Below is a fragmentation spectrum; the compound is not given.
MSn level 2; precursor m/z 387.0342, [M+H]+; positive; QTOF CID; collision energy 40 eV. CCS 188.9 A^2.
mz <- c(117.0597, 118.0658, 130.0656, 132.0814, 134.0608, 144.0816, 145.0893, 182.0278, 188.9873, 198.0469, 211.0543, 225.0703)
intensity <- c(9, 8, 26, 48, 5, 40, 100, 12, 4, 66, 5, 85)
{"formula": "C16H16Cl2N2O3S", "groups": "aniline nitrogen; sulfonamide; benzene ring; aryl chloride", "name": "1-[2-(2,6-dichlorophenoxy)ethyl]-2,3-dihydro-1H-indole-5-sulfonamide", "smiles": "NS(=O)(=O)c1ccc2c(c1)CCN2CCOc1c(Cl)cccc1Cl"}
